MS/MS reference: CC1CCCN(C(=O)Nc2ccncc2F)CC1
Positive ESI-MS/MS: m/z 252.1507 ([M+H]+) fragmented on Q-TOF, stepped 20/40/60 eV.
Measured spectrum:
STRONG [over 30%]:
114.128 [C7H16N+], 139.031 [C6H4FN2O+], 140.108 [C8H14NO+], 252.151 [C13H19FN3O+]
MEDIUM [5 to 30%]:
84.082 [C5H10N+], 97.102 [C7H13+], 98.097 [C6H12N+], 114.036
WEAK [up to 5%]:
95.086 [C7H11+], 112.113 [C7H14N+]
CCS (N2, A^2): 160.5
